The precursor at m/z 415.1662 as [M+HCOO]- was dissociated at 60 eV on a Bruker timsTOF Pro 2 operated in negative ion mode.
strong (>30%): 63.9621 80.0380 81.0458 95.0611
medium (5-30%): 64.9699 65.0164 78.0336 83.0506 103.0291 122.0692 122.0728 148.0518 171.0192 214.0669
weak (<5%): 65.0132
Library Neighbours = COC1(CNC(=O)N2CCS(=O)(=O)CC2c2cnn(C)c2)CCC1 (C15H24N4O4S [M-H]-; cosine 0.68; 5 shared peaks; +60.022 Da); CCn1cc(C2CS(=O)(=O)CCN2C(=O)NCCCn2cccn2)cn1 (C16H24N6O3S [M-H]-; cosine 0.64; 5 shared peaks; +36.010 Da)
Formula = C16H26N4O4S
Fragments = 122.0728 C6H8N3-; 95.0611 C5H7N2-; 81.0458 C4H5N2-; 80.0380 C4H4N2-; 63.9621 O2S-
Smiles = Cn1cc(C2CS(=O)(=O)CCN2C(=O)NCCOC2CCCC2)cn1
Name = N-[2-(cyclopentyloxy)ethyl]-3-(1-methyl-1H-pyrazol-4-yl)-1,1-dioxo-1lambda6-thiomorpholine-4-carboxamide
